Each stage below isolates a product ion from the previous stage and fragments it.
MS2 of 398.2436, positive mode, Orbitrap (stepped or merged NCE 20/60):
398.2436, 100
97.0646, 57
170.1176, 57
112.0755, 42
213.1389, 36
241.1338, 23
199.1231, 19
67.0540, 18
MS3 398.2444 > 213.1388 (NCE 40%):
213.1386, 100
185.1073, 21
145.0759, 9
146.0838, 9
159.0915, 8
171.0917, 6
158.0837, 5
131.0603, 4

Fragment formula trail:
C23H32N3O3+ -(C9H15NO3)-> C14H17N2+
adduct	[M+H]+
formula	C23H31N3O3
smiles	O=C(Cn1c(C2CCCCC2)nc2ccccc21)N1CCOC2(CCOCC2)C1
